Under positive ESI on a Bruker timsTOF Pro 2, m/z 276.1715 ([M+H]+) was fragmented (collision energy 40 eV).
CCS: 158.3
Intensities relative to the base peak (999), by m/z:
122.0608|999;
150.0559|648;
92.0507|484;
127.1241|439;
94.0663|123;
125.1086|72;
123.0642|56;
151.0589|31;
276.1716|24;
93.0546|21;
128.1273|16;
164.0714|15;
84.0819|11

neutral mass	275.1634
precursor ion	C15H22N3O2+
fragments	150.0559 C8H8NO2+; 122.0608 C7H8NO+; 92.0507 C6H6N+
formula	C15H21N3O2
rdbe	7
groups	amide, tertiary amine, pyridine, pyrrolidine
smiles	C1C2CN(C(=O)Cn3cccc(C)c3=O)CC2CN1C
name	1-{2-[(3aR,6aS)-5-methyl-octahydropyrrolo[3,4-c]pyrrol-2-yl]-2-oxoethyl}-3-methyl-1,2-dihydropyridin-2-one
